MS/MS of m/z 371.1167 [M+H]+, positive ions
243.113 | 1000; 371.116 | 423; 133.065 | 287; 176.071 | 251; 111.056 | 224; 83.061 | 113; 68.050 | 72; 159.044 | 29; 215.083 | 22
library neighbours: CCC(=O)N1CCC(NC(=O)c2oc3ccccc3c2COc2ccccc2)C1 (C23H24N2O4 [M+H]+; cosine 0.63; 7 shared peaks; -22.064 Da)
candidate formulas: C20H19ClN2O3 (+2.7 ppm), C16H20F5O2P (-7.3 ppm), C17H21Cl2FN4 (-8.9 ppm); 126 CHNOPSFCl formulas within 10 ppm
formula: C20H19ClN2O3
rdbe: 12
smiles: O=C(NC1CCNC1)c1oc2ccccc2c1COc1ccccc1Cl
name: 3-[(2-chlorophenoxy)methyl]-N-(pyrrolidin-3-yl)-1-benzofuran-2-carboxamide
instrument: Bruker timsTOF Pro 2
collision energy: 20 eV
ccs: 188.3
